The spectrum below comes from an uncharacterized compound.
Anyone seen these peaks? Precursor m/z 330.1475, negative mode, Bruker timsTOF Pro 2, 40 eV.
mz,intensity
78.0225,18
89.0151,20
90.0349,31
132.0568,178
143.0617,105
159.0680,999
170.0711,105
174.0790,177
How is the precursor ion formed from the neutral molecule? [M-H]-
State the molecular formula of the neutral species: C18H17N7
What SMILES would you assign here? c1cc(-c2ccc(CNc3ccc4nnc(C5CC5)n4n3)cc2)[nH]n1
